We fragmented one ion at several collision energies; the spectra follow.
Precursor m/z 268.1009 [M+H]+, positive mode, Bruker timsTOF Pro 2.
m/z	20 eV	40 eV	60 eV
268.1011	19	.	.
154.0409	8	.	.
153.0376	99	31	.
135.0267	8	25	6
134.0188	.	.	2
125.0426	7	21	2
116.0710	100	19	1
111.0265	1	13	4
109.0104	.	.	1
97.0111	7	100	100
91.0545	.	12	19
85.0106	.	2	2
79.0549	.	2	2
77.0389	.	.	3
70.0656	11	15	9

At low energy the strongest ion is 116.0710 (C5H10NO2+), but at high energy 97.0111 (C5H5S+) outgrows it.
Exercise: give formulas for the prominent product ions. 153.0376 C8H9OS+; 135.0267 C8H7S+; 125.0426 C7H9S+; 116.0710 C5H10NO2+; 111.0265 C6H7S+; 97.0111 C5H5S+; 70.0656 C4H8N+
Formula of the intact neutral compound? C13H17NO3S
Write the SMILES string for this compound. O=C(O)C1CCCN1C(=O)CCCc1cccs1
Best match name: (2R)-1-[4-(thiophen-2-yl)butanoyl]pyrrolidine-2-carboxylic acid
